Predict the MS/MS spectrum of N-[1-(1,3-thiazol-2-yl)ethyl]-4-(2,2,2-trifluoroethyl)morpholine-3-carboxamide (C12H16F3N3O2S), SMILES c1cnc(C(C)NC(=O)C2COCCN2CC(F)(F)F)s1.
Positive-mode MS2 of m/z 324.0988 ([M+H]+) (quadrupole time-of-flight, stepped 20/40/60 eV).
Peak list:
mz 168.064 | RelativeIntensity 100 | id C6H9F3NO+
mz 140.069 | RelativeIntensity 12 | id C5H9F3N+
mz 112.037 | RelativeIntensity 10 | id C3H5F3N+
mz 324.099 | RelativeIntensity 9 | id C12H17F3N3O2S+
mz 138.053 | RelativeIntensity 6 | id C5H7F3N+
mz 92.031 | RelativeIntensity 4 | id C3H4F2N+
mz 110.022 | RelativeIntensity 3 | id C3H3F3N+
mz 112.022 | RelativeIntensity 3
Ion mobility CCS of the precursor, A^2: 163.5
